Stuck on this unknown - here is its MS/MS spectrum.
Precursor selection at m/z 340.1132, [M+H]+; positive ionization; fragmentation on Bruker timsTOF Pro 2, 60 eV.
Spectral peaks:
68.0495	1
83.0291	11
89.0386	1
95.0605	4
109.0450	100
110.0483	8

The [M+H]+ assignment implies a neutral mass of 340.1132 - 1.0073 = 339.1059 Da.
Mass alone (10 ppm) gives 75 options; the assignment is C15H18FN3O3S, error +1.9 ppm, RDBE 8.
MS2 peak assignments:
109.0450 C7H6F+, loss of C8H13N3O3S; fluorobenzyl
95.0605 C5H7N2+, loss of C10H12FNO3S
Final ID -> COC1CC(c2ncc[nH]2)N(S(=O)(=O)Cc2ccc(F)cc2)C1 | C15H18FN3O3S
